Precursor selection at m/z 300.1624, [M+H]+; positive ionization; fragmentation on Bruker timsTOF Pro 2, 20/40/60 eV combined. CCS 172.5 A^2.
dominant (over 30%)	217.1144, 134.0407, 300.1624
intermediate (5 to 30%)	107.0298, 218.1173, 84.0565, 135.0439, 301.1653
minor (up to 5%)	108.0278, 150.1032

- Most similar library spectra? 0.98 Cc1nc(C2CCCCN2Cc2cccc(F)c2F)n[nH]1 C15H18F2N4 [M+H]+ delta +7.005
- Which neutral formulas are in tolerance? C16H18FN5 (+1.7 ppm), C13H19F2N5O (-2.1 ppm), C11H27ClN3O2P (+7.3 ppm), C11H21N7OS (+7.7 ppm), C12H24ClF2N3O (-8.3 ppm); 24 CHNOPSFCl formulas within 10 ppm
- Which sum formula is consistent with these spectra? C16H18FN5
- Molecular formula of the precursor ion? C16H19FN5+
- Structure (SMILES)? Cc1nc(C2CCCCN2Cc2ccc(C#N)cc2F)n[nH]1
- Known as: 3-fluoro-4-{[2-(5-methyl-1H-1,2,4-triazol-3-yl)piperidin-1-yl]methyl}benzonitrile
